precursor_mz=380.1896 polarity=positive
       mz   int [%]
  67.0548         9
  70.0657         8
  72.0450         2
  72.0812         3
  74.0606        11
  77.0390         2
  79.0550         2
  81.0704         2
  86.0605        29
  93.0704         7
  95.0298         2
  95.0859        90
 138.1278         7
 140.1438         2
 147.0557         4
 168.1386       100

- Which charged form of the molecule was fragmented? [M+H]+
- Monoisotopic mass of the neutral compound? 379.1820
- What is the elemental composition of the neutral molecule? C18H23F2N5O2
- MS2 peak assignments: 168.1386 C10H18NO+, 138.1278 C9H16N+, 95.0859 C7H11+, 93.0704 C7H9+, 86.0605 C4H8NO+, 74.0606 C3H8NO+, 70.0657 C4H8N+, 67.0548 C5H7+
- Structure, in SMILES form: FC(F)Oc1ccc(-n2nnnc2CN2CCOC3(CCCCC3)C2)cc1
- Instrument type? Bruker timsTOF Pro 2
- Which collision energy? 60 eV
- Collision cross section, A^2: 195.3
